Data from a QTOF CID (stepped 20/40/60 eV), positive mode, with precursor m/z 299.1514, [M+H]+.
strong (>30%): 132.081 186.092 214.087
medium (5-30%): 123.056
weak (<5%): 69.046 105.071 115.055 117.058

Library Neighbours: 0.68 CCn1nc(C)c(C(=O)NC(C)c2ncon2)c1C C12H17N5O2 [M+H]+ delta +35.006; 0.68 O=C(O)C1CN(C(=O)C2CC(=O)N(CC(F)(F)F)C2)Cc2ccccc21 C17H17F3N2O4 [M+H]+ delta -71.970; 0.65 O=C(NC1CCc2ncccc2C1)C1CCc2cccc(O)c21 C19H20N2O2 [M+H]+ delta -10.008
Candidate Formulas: C9H18N10S (+1.5 ppm), C16H18N4O2 (+3.8 ppm), C13H22ClF3N2 (+5.9 ppm), C11H18F4N4O (+8.2 ppm); 29 CHNOPSFCl formulas within 10 ppm
Formula: C16H18N4O2
Fragments: 214.087 C13H12NO2+, 186.092 C12H12NO+, 132.081 C9H10N+, 123.056 C6H7N2O+, 117.058 C8H7N+, 105.071 C8H9+, 69.046 C3H5N2+
Smiles: NC(=O)C1c2ccccc2CCN1C(=O)CCn1cccn1
Name: 2-[3-(1H-pyrazol-1-yl)propanoyl]-1,2,3,4-tetrahydroisoquinoline-1-carboxamide
